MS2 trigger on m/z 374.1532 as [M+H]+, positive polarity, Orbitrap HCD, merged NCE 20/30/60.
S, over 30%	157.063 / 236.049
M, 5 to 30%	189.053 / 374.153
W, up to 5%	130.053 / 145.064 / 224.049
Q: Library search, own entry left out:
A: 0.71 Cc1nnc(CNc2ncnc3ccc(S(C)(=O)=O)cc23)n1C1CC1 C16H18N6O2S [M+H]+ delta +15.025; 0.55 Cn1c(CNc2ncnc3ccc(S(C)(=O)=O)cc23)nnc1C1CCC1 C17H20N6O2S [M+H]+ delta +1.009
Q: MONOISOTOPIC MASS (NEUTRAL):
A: 373.1460
Q: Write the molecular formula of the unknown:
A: C19H23N3O3S
Q: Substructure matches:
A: sulfone; benzene ring; pyrimidine
Q: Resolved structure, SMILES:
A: CS(=O)(=O)c1ccc2ncnc(N3CC4(CCOCC4)C3C3CC3)c2c1
